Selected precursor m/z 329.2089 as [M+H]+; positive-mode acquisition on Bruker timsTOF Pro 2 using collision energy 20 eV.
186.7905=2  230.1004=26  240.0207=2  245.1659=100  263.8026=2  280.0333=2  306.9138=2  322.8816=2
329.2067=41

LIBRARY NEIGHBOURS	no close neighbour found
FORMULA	C17H24N6O
FRAGMENTS	245.1659 C15H21N2O+
SMILES	Cc1cc(C(=O)NC2CCCCC2)ccc1NCc1nnnn1C
